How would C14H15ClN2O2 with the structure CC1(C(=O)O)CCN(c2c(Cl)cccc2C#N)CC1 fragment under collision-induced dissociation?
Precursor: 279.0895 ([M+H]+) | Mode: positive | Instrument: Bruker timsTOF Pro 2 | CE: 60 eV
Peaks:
100.019,14 [C7H2N+]
102.034,28 [C7H4N+]
111.000,11 [C6H4Cl+]
127.030,17 [C8H3N2+]
135.995,18 [C7H3ClN+]
138.011,28 [C7H5ClN+]
140.027,9 [C7H7ClN+]
163.006,43 [C8H4ClN2+]
165.022,35 [C8H6ClN2+]
166.066,12
167.073,8
180.081,41 [C13H10N+]
181.089,100 [C13H11N+]
201.035,21 [C12H8ClN+]
216.058,21 [C13H11ClN+]
217.056,10
